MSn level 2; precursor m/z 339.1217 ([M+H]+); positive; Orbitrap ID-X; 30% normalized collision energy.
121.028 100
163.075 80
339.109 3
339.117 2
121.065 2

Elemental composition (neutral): C20H18O5. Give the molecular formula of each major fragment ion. 163.075 C10H11O2+, 121.028 C7H5O2+. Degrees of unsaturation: 12. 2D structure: Cc1cc(=O)oc2cc(OC(=O)c3ccc(OC(C)C)cc3)ccc12. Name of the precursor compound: 4-methyl-2-oxo-2H-chromen-7-yl 4-isopropoxybenzoate.
